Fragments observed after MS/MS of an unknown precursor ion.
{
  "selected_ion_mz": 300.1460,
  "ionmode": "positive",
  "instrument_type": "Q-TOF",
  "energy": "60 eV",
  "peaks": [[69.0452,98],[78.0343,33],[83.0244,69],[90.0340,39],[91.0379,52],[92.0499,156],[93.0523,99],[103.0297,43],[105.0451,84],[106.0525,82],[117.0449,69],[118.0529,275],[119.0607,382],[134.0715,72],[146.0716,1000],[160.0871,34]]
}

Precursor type [M+H]+; M(neutral) = 300.1460 - 1.0073 = 299.1387 Da.
How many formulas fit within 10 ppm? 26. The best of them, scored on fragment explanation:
C15H17N5O2 +1.7 ppm, 96%
C12H18FN5O3 -2.2 ppm, 96%
C13H22N3O3P -3.9 ppm, 96%
Tied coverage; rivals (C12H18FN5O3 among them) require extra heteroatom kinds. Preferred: C15H17N5O2, +1.7 ppm, RDBE 10.
Product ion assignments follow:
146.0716 C8H8N3+, loss of C7H10N2O2
119.0607 C7H7N2+, loss of C8H11N3O2
118.0529 C7H6N2+, loss of C8H12N3O2
106.0525 C6H6N2+, loss of C9H12N3O2
105.0451 C6H5N2+, loss of C9H13N3O2
92.0499 C6H6N+, loss of C9H12N4O2
69.0452 C3H5N2+, loss of C12H13N3O2
Structure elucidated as C1CC(CNc2cc(C)ncc2C#N)C(c2nc(C)no2)O1; its formula is C15H17N5O2.
